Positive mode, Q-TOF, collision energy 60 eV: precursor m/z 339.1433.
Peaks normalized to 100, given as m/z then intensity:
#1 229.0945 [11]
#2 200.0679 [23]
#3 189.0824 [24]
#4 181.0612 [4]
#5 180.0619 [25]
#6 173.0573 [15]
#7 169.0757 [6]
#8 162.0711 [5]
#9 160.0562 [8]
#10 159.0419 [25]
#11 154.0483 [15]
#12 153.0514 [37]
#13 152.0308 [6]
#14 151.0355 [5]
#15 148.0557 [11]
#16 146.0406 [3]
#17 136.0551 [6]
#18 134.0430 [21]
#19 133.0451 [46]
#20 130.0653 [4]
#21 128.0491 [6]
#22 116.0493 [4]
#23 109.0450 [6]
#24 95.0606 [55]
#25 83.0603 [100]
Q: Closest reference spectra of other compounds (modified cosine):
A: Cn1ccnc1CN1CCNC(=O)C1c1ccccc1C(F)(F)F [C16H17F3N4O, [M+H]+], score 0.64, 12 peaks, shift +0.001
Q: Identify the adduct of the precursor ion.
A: [M+H]+
Q: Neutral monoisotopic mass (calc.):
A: 338.1354
Q: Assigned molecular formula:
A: C16H17F3N4O
Q: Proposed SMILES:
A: Cn1cncc1CN1CCNC(=O)C1c1ccccc1C(F)(F)F
